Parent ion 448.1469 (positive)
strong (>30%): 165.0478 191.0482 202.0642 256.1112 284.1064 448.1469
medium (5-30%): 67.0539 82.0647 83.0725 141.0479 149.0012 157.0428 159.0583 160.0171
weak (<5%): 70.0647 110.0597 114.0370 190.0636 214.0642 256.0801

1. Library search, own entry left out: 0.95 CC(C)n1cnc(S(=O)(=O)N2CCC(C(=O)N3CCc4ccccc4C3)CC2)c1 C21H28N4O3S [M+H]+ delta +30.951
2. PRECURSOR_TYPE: [M+H]+
3. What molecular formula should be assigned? C20H25N5O3S2
4. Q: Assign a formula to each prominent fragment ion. 284.1064 C12H18N3O3S+, 256.1112 C11H18N3O2S+, 191.0482 C6H11N2O3S+
5. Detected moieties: amide, sulfonamide, benzene ring, piperidine, imidazole, thiazole
6. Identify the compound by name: N-(6-METHYL-1,3-BENZOTHIAZOL-2-YL)-1-{[1-(PROPAN-2-YL)-1H-IMIDAZOL-4-YL]SULFONYL}PIPERIDINE-4-CARBOXAMIDE
7. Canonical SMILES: C1CN(S(=O)(=O)c2cn(C(C)C)cn2)CCC1C(=O)Nc1nc2ccc(C)cc2s1
8. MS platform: Orbitrap ID-X
9. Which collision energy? NCE 20/30/60 merged
